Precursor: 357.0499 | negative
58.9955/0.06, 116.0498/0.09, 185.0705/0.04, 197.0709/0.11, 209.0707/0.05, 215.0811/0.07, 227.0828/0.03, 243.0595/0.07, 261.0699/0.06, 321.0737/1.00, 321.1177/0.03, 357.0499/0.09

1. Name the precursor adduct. [M+Cl]-
2. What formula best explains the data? C15H18N2O2S2
3. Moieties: amide; alcohol; thioether; benzene ring; indole
4. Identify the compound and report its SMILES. OC1(CNC(=O)c2cc3ccccc3[nH]2)CSCCSC1
5. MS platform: Orbitrap ID-X
6. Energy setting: NCE 20/30/60 merged
